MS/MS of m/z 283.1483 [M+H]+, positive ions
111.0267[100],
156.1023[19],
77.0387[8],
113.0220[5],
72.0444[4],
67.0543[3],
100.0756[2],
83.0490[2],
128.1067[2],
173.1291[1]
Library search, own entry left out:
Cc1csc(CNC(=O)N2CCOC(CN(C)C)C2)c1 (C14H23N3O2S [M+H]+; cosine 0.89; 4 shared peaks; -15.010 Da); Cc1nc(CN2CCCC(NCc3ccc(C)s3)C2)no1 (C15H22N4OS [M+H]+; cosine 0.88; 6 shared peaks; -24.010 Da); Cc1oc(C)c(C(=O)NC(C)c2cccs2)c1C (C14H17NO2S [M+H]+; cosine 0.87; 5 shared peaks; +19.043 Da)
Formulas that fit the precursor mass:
C22H18 (+0.6 ppm), C11H23FN2O3S (-1.1 ppm), C9H17F3N6O (-2.0 ppm), C14H22N2O2S (+2.9 ppm), C7H19FN8OS (+8.4 ppm); 22 CHNOPSFCl formulas within 10 ppm
Q: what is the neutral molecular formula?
C14H22N2O2S
Which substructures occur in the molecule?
amide, secondary amine, thiophene
Predicted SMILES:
CC(NCC1CCC(C(=O)N(C)C)O1)c1cccs1
Which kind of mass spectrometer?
Bruker timsTOF Pro 2
Which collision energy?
40 eV
Collision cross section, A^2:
162.5
